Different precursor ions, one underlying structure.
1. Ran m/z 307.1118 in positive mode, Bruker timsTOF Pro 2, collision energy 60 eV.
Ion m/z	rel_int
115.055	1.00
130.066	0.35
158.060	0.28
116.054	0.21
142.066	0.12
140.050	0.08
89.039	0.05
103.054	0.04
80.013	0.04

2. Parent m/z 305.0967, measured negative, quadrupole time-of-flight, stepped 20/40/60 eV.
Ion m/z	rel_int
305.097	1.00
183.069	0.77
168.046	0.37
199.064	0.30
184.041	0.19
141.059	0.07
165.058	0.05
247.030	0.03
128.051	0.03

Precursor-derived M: 306.1045 from 307.1118 as [M+H]+, 306.1040 from 305.0967 as [M-H]-.
What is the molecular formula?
C15H18N2O3S
Which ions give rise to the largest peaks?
from the [M+H]+ precursor, 142.066 C10H8N+, 140.050 C10H6N+
In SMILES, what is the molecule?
O=S(=O)(c1ccc(NC(C)=O)c2ccccc12)N(C)CC
